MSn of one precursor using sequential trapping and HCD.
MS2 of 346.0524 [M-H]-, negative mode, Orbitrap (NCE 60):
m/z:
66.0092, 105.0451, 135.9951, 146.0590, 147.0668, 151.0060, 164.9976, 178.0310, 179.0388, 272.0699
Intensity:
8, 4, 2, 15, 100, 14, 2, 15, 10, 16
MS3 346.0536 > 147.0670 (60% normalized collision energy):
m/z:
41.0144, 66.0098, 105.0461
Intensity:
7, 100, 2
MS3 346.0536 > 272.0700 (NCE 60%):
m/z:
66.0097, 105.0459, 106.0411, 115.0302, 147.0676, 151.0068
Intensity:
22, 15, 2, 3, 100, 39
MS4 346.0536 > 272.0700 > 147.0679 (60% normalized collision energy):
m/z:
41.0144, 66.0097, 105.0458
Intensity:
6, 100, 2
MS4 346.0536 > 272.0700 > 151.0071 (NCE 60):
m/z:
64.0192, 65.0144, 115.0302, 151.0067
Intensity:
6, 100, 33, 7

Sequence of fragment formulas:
C15H13ClN5OS- -(C8H6ClNOS)-> C7H7N4-
1. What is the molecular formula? C15H14ClN5OS
2. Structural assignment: Cc1cc(C)n2nc(SCC(=O)Nc3ccc(Cl)cc3)nc2n1
